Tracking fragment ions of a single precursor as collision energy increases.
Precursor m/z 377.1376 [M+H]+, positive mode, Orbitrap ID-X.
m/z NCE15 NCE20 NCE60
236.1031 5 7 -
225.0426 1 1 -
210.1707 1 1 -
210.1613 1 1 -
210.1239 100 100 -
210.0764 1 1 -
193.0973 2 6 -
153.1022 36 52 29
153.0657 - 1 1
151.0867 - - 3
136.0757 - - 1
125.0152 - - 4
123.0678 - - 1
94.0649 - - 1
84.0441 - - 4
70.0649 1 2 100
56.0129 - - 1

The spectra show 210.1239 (C10H16N3O2+) as the strongest signal at low energy, with 70.0649 (C4H8N+) taking its place at high energy.
Fragment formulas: 210.1239 C10H16N3O2+, 153.1022 C8H13N2O+, 70.0649 C4H8N+
Which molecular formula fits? C18H21ClN4O3
Propose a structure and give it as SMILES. Cc1cc(C2CCCN2C(=O)CNC(=O)NCc2ccc(Cl)cc2)no1
